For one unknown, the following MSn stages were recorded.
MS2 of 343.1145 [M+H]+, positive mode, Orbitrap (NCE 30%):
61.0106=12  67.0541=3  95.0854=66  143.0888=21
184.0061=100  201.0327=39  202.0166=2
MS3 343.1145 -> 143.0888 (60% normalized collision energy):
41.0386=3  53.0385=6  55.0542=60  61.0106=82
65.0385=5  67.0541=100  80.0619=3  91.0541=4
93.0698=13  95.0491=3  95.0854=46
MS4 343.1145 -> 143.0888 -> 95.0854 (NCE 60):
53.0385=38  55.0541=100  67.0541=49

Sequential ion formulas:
C15H23N2O3S2+ -(C7H8N2O3S)-> C8H15S+ -(CH4S)-> C7H11+
Q: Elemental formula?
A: C15H22N2O3S2
Q: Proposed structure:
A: CSCC1CCC(NC(=O)c2ncccc2S(C)(=O)=O)CC1
